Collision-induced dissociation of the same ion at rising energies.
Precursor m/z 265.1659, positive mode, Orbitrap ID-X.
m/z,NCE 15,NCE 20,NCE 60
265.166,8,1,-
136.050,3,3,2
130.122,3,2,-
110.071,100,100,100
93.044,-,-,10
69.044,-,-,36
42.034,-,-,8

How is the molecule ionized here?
[M+H]+
Assign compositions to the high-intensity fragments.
110.071 C5H8N3+; 93.044 C5H5N2+; 69.044 C3H5N2+
Determine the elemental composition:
C13H20N4O2
Molecule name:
3-(2-methylpyrimidin-4-yl)-1-[1-(oxan-4-yl)ethyl]urea
Report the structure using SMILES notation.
n1c(NC(=O)NC(C)C2CCOCC2)ccnc1C
